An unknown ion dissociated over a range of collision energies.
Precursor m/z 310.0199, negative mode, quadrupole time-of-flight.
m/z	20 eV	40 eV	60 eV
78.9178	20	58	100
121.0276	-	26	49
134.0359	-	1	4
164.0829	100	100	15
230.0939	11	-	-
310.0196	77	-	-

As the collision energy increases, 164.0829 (C8H10N3O-) gives way to 78.9178 (Br-) as the dominant ion.
Question: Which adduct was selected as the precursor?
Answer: [M-H]-
Question: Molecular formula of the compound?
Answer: C12H14BrN3O2
Question: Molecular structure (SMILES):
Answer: CCCCc1cc(NC(=O)c2ccc(Br)o2)[nH]n1
